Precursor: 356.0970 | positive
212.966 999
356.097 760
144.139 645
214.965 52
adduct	[M+H]+
formula	C15H22BrN3O2
fragments	212.966 C7H6BrN2O+; 144.139 C8H18NO+
rdbe	6
groups	alcohol; urea; pyridine; aryl bromide
smiles	Cc1ncc(Br)cc1NC(=O)N1CCCC(CCO)CC1
instrument	Bruker timsTOF Pro 2
collision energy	20 eV
ccs	177.7
